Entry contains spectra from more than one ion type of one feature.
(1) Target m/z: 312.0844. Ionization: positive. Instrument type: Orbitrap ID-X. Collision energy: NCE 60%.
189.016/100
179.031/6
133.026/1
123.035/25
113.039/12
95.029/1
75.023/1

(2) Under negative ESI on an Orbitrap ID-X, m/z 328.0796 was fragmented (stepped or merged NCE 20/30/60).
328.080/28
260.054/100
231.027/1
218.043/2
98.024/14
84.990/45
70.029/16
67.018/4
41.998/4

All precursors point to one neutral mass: 329.0877 from 312.0844 as [M+H-H2O]+; 329.0869 from 328.0796 as [M-H]-.
1. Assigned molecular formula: C15H14F3NO4
2. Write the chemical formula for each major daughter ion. from the [M+H-H2O]+ precursor, 189.016 C8H4F3O2+
3. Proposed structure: CC(O)(CNC(=O)c1ccc(OC(F)(F)F)cc1)c1ccco1
